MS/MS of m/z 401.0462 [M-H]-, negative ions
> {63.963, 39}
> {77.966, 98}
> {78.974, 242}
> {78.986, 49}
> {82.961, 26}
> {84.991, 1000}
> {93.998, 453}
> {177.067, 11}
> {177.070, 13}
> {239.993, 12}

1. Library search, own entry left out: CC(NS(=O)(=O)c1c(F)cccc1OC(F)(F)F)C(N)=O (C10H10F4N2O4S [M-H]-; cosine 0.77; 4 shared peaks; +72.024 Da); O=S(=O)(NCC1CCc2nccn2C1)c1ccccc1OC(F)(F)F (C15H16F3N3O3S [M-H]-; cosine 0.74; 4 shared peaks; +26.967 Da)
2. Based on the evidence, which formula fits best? C13H17F3N2O5S2
3. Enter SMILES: CS(=O)(=O)NC1CCCN(S(=O)(=O)c2ccccc2OC(F)(F)F)C1
4. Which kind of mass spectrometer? Bruker timsTOF Pro 2
5. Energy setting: 60 eV
6. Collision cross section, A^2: 176.7
